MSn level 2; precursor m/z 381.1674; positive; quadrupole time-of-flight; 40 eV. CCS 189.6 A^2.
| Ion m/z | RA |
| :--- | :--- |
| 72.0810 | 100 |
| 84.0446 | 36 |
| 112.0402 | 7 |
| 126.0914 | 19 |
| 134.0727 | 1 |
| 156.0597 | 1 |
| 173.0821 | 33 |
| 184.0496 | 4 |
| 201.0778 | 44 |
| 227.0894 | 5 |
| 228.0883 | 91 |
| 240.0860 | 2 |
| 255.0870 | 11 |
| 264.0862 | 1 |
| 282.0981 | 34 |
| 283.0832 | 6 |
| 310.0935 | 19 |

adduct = [M+H]+
formula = C19H20N6O3
smiles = CCCN1CC(C(=O)Nc2ccc(-n3ncc4c(=O)[nH]cnc43)cc2)CC1=O
